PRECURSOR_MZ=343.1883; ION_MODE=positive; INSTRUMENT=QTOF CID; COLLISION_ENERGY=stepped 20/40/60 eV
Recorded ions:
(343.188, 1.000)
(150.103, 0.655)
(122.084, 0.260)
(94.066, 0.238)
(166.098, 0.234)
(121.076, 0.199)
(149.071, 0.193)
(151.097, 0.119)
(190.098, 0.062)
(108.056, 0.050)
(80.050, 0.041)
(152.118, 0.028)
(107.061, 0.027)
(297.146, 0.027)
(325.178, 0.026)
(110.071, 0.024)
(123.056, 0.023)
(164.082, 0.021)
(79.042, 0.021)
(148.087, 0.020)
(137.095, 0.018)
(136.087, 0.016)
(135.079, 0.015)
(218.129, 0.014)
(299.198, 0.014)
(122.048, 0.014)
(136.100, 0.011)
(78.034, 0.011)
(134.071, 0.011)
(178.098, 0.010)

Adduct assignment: [M+H]+. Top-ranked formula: C17H22N6O2. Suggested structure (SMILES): CN(C)c1cc(C(=O)NC2CCCN(c3ccnn3C)C2=O)ccn1.
